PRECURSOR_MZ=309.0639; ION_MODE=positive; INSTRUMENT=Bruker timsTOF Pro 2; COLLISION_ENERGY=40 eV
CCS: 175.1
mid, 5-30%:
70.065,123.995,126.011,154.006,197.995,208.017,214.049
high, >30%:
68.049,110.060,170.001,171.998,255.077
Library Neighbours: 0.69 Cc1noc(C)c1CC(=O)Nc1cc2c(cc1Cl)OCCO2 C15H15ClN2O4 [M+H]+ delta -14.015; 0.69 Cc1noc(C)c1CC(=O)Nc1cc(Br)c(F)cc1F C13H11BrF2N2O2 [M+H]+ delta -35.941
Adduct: [M+H]+
Formula: C14H13ClN2O4
Fragments: 170.001 C7H5ClNO2+; 110.060 C6H8NO+; 68.049 C4H6N+
Rdbe: 9
Groups: carboxylic acid; amide; benzene ring; aryl chloride
Smiles: n1oc(C)c(CC(=O)Nc2cc(C(=O)O)ccc2Cl)c1C
